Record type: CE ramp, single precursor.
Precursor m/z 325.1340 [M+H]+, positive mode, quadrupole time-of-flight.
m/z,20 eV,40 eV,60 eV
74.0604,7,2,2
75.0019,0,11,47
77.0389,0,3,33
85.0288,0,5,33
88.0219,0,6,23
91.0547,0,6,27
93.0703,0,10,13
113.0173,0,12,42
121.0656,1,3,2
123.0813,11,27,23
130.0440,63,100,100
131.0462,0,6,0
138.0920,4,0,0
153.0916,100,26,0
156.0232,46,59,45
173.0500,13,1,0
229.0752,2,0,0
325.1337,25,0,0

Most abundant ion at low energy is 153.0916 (C9H13O2+); at high energy it is 130.0440 (C4H8N3S+).
Peak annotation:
173.0500 C5H9N4OS+; 156.0232 C5H6N3OS+; 153.0916 C9H13O2+; 130.0440 C4H8N3S+; 123.0813 C8H11O+; 113.0173 C4H5N2S+; 93.0703 C7H9+; 91.0547 C7H7+
Formula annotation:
C14H20N4O3S
Putative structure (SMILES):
CCc1ccc(C(COC)NC(=O)Nc2nnc(CC)s2)o1
